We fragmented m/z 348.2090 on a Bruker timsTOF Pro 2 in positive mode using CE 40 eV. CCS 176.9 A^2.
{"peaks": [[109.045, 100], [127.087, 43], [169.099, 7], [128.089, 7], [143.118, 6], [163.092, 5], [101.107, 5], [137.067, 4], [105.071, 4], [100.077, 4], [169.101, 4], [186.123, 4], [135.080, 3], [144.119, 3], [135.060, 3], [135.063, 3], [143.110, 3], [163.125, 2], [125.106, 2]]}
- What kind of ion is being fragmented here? [M+H]+
- The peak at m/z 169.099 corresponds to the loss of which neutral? C11H14FN
- Composition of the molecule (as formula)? C19H26FN3O2
- Please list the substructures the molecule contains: amide; urea; benzene ring; aryl fluoride
- What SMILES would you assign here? c1(C(NC(=O)N2CCCN(C(C)=O)CC2)C2CCC2)ccc(F)cc1
- Exam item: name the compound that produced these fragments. 4-acetyl-N-[cyclobutyl(4-fluorophenyl)methyl]-1,4-diazepane-1-carboxamide
